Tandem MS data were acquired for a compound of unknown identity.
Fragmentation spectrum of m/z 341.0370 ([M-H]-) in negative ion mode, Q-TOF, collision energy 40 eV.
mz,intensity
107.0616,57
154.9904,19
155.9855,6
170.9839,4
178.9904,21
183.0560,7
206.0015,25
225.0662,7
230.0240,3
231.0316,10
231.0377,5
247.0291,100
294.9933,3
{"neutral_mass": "342.0441", "fragments": "154.9904 C7H4ClO2-; 107.0616 C6H7N2-", "formula": "C14H15ClN2O4S", "rdbe": "8", "groups": "methoxy, aniline nitrogen, sulfonamide, benzene ring, pyridine, aryl chloride", "smiles": "COc1cc(S(=O)(=O)Nc2cccc(C)n2)c(OC)cc1Cl"}
